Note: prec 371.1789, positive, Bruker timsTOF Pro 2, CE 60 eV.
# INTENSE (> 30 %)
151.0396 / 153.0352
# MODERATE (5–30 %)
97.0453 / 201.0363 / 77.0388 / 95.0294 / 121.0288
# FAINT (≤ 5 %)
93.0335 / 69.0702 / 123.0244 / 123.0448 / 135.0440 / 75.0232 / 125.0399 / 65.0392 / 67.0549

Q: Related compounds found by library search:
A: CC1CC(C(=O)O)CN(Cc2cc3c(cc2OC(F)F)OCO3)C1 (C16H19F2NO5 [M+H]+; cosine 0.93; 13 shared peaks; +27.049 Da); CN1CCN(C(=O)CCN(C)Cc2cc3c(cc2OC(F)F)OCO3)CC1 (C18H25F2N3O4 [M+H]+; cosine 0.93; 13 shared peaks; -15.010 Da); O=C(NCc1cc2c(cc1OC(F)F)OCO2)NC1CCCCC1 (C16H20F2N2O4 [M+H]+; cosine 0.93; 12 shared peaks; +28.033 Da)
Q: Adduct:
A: [M+H]+
Q: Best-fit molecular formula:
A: C18H24F2N2O4
Q: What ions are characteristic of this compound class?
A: 135.0440 = methylenedioxybenzyl or methoxybenzoyl; 77.0388 = phenyl
Q: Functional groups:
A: urea; benzene ring
Q: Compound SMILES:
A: CC(C)N(CC1CCC1)C(=O)NCc1cc2c(cc1OC(F)F)OCO2
